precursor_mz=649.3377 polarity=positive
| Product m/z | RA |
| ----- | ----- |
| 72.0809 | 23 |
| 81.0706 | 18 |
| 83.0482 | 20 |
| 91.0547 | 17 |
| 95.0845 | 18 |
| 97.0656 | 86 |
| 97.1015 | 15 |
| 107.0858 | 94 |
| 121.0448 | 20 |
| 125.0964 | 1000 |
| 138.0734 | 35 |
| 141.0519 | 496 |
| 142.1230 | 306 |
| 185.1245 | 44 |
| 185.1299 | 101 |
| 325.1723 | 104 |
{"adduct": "[2M+H]+", "neutral_mass": "324.1649", "formula": "C17H22F2N2O2", "fragments": "325.1723 C17H23F2N2O2+; 142.1230 C8H16NO+; 125.0964 C8H13O+", "rdbe": "7", "groups": "urea; benzene ring; aryl fluoride", "smiles": "C1CC2C(NC(=O)NC(C)c3ccc(F)c(F)c3)C(C)(C)C2O1", "instrument": "Bruker timsTOF Pro 2", "collision_energy": "60 eV", "ccs": "251.3"}
